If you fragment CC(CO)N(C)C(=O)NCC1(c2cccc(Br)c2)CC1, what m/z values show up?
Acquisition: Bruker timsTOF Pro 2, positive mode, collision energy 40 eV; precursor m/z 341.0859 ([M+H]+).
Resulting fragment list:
mzs = np.array([72.0828,90.0926,115.0548,129.0702,130.0784,168.9655,180.9656,183.9755,226.0227])
intensities = np.array([14,100,4,8,33,7,4,4,19])
ann = ["C4H10N+","C4H12NO+","C9H7+","C10H9+","C10H10+","C7H6Br+","C8H6Br+","","C10H13BrN+"]
